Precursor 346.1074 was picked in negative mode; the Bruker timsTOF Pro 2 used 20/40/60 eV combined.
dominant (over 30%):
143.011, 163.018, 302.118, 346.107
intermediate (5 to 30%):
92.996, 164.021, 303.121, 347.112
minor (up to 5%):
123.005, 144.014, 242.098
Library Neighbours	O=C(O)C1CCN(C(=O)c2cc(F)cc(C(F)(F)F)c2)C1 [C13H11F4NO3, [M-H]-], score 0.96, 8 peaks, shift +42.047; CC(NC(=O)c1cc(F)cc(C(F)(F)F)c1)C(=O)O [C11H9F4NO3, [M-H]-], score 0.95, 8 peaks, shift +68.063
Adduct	[M-H]-
Candidate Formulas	C12H23ClFNO7 (-0.1 ppm), C16H17F4NO3 (+0.6 ppm), C14H19F6NS (+1.3 ppm), C11H26NO7PS (-6.0 ppm), C15H19F2NO6 (-9.7 ppm); 74 CHNOPSFCl formulas within 10 ppm
Formula	C16H17F4NO3
Rdbe	7
Name	2-{1-[3-fluoro-5-(trifluoromethyl)benzoyl]azepan-4-yl}acetic acid
Smiles	O=C(O)CC1CCCN(C(=O)c2cc(F)cc(C(F)(F)F)c2)CC1
